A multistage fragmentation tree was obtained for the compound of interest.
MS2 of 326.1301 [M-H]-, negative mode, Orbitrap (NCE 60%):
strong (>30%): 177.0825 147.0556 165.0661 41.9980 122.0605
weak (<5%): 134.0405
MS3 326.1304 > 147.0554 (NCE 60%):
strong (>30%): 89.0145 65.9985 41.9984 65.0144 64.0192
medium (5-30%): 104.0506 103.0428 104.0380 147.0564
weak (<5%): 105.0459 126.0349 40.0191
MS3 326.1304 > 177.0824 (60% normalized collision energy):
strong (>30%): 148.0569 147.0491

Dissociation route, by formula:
C18H17FN3O2- -(C10H10FNO)-> C8H7N2O-
C18H17FN3O2- -(C8H7NO2)-> C10H10FN2-
- Which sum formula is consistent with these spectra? C18H18FN3O2
- Give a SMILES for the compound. Cc1cc(C)c(C(=O)NCCc2c[nH]c3ccc(F)cc23)c(=O)[nH]1
